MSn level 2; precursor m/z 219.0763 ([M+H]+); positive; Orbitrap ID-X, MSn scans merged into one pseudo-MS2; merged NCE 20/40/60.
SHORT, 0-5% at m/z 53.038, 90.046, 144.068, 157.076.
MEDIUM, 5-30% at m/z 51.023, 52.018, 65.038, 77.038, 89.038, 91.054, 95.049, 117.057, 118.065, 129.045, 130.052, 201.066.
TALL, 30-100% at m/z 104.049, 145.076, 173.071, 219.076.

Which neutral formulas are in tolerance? C9H12F2N2S (+0.4 ppm), C11H10N2O3 (-0.5 ppm), C8H14ClF3O (+2.3 ppm), C7H14F3O2P (+3.1 ppm); 6 CHNOPSFCl formulas within 5 ppm. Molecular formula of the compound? C11H10N2O3. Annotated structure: Cc1ccc2c(=O)c(C(=O)O)cn(C)c2n1. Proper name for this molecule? 1,7-dimethyl-4-oxo-1,4-dihydro-1,8-naphthyridine-3-carboxylic acid.
